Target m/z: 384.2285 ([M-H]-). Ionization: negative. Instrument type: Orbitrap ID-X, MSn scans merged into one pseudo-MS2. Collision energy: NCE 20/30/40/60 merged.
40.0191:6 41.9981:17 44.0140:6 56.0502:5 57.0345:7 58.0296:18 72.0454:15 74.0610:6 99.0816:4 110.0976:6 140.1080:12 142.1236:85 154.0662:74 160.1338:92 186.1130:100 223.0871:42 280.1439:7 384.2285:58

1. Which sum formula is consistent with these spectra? C22H31N3O3
2. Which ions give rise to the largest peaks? 223.0871 C14H11N2O-, 186.1130 C9H16NO3-, 160.1338 C8H18NO2-, 154.0662 C11H8N-, 142.1236 C8H16NO-
3. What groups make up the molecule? alcohol; urea; benzene ring; pyridine
4. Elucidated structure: CC(NC(=O)NC(CO)CC(O)C(C)(C)C)c1ccc(-c2ccncc2)cc1
5. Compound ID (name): 3-(1,4-dihydroxy-5,5-dimethylhexan-2-yl)-1-{1-[4-(pyridin-4-yl)phenyl]ethyl}urea
